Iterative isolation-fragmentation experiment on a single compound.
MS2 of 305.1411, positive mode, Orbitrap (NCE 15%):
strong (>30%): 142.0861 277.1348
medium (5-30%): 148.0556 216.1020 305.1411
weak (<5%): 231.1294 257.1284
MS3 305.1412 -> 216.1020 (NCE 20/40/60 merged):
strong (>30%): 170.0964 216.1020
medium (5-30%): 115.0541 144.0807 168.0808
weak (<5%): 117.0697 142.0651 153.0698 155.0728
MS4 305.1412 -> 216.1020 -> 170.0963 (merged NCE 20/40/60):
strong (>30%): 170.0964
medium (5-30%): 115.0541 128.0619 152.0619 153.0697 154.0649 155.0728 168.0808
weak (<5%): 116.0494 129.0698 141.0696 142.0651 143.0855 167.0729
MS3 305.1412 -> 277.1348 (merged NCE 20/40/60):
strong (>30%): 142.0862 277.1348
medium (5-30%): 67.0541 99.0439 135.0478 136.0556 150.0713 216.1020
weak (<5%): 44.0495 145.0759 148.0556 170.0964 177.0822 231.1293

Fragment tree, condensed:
C15H18FN4O2+ -(N2)-> C15H18FN2O2+
{"adduct": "[M+H]+", "formula": "C15H17FN4O2", "smiles": "O=C(O)C1CCN(Cc2cnnn2-c2ccccc2F)CC1"}
